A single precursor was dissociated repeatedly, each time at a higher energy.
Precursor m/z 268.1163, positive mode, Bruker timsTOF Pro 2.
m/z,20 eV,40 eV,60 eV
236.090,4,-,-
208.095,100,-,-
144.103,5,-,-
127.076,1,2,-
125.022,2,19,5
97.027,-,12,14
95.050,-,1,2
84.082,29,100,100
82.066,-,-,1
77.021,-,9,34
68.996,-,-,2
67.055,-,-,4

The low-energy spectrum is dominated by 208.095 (C9H13F3NO+), the high-energy spectrum by 84.082 (C5H10N+).
{"adduct": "[M+H]+", "fragments": "208.095 C9H13F3NO+; 125.022 C4H4F3O+; 97.027 C3H4F3+; 84.082 C5H10N+; 77.021 C3H3F2+", "formula": "C11H16F3NO3", "smiles": "O(C)C(=O)C1(NC(=O)CCC(F)(F)F)CCCC1"}
